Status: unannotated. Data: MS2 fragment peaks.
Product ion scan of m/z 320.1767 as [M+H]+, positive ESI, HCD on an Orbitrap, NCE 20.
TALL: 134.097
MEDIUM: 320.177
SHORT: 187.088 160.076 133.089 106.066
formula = C20H21N3O
groups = urea; benzene ring; indole
smiles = CCn1cc(NC(=O)N2CCCc3ccccc32)c2ccccc21
